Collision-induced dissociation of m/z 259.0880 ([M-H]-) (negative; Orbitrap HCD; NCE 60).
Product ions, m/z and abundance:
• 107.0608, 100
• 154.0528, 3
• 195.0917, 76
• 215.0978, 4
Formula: C14H13FN2O2
Neutral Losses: CO2 (carbon dioxide) to 215.0978
Smiles: Cc1cc(F)c(C(=O)O)cc1-n1cnc(C2CC2)c1
Name: 5-(4-cyclopropyl-1H-imidazol-1-yl)-2-fluoro-4-methylbenzoic acid
